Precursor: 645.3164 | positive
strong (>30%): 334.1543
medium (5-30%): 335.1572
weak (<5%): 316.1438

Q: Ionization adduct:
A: [2M+Na]+
Q: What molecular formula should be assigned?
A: C18H21N3O2
Q: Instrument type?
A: Bruker timsTOF Pro 2
Q: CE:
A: 20/40/60 eV combined
Q: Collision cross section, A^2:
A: 262.3
